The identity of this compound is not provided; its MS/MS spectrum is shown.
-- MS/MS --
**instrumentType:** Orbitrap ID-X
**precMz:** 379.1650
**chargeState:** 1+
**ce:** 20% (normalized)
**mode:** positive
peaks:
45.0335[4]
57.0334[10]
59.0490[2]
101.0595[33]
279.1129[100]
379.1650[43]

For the [M+H]+ case the neutral comes to 379.1650 - 1.0073 = 378.1577 Da.
Neutral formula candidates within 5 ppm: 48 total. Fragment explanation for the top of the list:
C14H23F5N2O4 -0.2 ppm, 100%
C12H20F2N8O4 +0.4 ppm, 100%
C22H22N2O4 -0.6 ppm, 100%
C19H26ClF3O2 +1.0 ppm, 100%
C14H26N4O6S +1.1 ppm, 100%
Equal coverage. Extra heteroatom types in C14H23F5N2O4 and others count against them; C22H22N2O4 stands (-0.6 ppm, RDBE 13).
The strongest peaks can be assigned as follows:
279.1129 C17H15N2O2+, loss of C5H8O2
101.0595 C5H9O2+, loss of C17H14N2O2
57.0334 C3H5O+, loss of C19H18N2O3
45.0335 C2H5O+, loss of C20H18N2O3
Bond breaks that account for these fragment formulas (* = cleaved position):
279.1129 *Oc1cc2n(c(=O)n1)CCc1cc(C#CC3CC3)ccc1-2
101.0595 *CC1COCCO1
57.0334 *CCOC*
We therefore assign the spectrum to C1COC(COc2cc3n(c(=O)n2)CCc2cc(C#CC4CC4)ccc2-3)CO1, a compound of formula C22H22N2O4.
